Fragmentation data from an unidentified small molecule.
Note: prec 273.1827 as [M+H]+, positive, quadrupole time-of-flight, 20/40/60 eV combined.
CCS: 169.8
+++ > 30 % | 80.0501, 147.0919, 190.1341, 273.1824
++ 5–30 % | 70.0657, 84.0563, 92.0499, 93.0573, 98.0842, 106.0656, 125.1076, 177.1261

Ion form [M+H]+; neutral M computed as 273.1827 - 1.0073 = 272.1754.
There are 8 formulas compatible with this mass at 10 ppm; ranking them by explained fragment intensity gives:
C14H20N6 +1.8 ppm, 100%
C11H21FN6O -2.4 ppm, 49%
C13H25ClN4 -5.0 ppm, 32%
C13H24N2O4 +6.7 ppm, 32%
C8H22F2N6O2 -6.6 ppm, 3%
In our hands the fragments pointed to C14H20N6: +1.8 ppm, RDBE 8.
Here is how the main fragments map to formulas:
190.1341 C11H16N3+, loss of C3H5N3
147.0919 C9H11N2+, loss of C5H10N4
106.0656 C7H8N+, loss of C7H13N5
98.0842 C5H10N2+, loss of C9H11N4
92.0499 C6H6N+, loss of C8H15N5
80.0501 C5H6N+, loss of C9H15N5
70.0657 C4H8N+, loss of C10H13N5
The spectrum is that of 1-[(1-methyl-1H-1,2,3-triazol-5-yl)methyl]-4-[(pyridin-4-yl)methyl]piperazine, C14H20N6, SMILES Cn1nncc1CN1CCN(Cc2ccncc2)CC1.
